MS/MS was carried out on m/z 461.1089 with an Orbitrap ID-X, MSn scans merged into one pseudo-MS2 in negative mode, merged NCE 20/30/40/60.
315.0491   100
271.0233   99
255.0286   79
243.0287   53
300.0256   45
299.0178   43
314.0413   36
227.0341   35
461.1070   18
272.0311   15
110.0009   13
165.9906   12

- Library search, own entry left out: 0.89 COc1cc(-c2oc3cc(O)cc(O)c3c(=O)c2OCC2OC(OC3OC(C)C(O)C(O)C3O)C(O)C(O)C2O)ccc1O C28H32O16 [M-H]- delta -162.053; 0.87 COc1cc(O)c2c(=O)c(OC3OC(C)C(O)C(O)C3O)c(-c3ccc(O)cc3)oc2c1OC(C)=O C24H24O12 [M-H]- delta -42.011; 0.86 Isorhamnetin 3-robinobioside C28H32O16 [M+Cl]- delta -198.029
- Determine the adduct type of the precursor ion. [M-H]-
- Candidate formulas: C22H22O11 (-0.1 ppm), C15H21F2N8O3PS (-0.3 ppm), C11H18F4N10O4S (-1.6 ppm), C14H26ClF2N6O3PS (-4.2 ppm); 179 CHNOPSFCl formulas within 5 ppm
- Proposed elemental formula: C22H22O11
- Into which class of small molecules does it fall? Phenylpropanoids and polyketides > Flavonoids > Flavonoid glycosides
- Top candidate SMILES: COc1cc(O)c2c(=O)c(OC3OC(C)C(O)C(O)C3O)c(-c3ccc(O)cc3)oc2c1O
